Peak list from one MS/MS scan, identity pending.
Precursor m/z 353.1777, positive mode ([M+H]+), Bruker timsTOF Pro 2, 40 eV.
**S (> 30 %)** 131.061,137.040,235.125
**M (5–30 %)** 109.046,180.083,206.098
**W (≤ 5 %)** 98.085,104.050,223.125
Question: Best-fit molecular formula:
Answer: C20H21FN4O
Question: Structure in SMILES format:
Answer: Cc1cc(F)cc(C(=O)N2CCN(Cc3nc4ccccc4[nH]3)CC2)c1
Question: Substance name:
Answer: 2-{[4-(3-fluoro-5-methylbenzoyl)piperazin-1-yl]methyl}-1H-1,3-benzodiazole
